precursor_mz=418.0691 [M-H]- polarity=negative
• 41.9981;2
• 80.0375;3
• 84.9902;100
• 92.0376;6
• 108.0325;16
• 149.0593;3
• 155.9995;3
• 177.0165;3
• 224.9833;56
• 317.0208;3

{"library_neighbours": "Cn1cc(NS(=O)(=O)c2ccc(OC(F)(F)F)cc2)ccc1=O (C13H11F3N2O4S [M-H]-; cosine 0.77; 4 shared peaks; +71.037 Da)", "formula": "C16H16F3N3O5S", "smiles": "CC(O)CNC(=O)c1ncc(S(=O)(=O)c2ccc(OC(F)(F)F)cc2)cc1N", "instrument": "Orbitrap ID-X", "collision_energy": "NCE 60"}
